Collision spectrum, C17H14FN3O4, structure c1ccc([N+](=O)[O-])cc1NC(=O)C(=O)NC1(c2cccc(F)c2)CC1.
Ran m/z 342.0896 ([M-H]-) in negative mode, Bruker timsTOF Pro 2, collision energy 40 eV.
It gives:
strong (>30%): 137.036 [C6H5N2O2-]
medium (5-30%): 107.038
weak (<5%): 95.031 [C6H4F-] 160.057 [C10H7FN-]
CCS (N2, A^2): 185.4
